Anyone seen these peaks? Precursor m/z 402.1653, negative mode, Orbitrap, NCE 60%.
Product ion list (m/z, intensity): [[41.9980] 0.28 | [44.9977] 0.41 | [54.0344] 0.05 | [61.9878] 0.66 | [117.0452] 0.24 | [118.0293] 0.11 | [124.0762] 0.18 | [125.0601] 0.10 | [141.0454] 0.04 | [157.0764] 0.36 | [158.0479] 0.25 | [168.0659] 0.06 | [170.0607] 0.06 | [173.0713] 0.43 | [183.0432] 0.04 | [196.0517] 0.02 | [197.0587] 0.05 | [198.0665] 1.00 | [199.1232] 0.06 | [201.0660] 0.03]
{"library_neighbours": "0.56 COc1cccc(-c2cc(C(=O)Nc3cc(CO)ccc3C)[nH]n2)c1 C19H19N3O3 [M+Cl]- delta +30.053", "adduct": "[M+HCOO]-", "formula": "C19H23N3O4", "diagnostic_ions": "41.9980 = cyanate", "smiles": "COc1ccccc1-c1nn(C)cc1C(=O)NC1CCC(C(=O)O)CC1"}
